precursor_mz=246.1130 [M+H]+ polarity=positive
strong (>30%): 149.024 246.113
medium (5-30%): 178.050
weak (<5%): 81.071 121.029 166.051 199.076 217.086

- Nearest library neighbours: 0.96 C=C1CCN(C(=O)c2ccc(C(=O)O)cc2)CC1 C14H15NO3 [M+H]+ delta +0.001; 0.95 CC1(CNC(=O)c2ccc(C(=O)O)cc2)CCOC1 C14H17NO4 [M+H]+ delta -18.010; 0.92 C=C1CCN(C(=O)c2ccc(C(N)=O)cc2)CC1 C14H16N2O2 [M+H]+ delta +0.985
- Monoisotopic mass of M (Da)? 245.1052
- Candidate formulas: C14H15NO3 (+2.2 ppm), C8H17F2NO5 (-7.2 ppm), C9H15F4NO2 (+7.5 ppm); 12 CHNOPSFCl formulas within 10 ppm
- Determine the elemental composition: C14H15NO3
- Losses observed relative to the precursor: C5H8 (isoprene (C5H8)) to 178.050
- Functional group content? carboxylic acid; amide; benzene ring
- Propose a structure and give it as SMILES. C=C1CCN(C(=O)c2cccc(C(=O)O)c2)CC1
- Which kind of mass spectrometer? Bruker timsTOF Pro 2
- CE: 20 eV
- Collision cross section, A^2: 157.3
